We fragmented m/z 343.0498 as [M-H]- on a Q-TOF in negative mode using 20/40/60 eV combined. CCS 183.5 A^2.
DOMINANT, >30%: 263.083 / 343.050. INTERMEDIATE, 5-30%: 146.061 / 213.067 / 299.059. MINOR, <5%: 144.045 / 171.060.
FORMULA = C17H13ClN2O4
SMILES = O=C(O)c1cc(NC(=O)c2ccc3c(c2)CCC(=O)N3)ccc1Cl
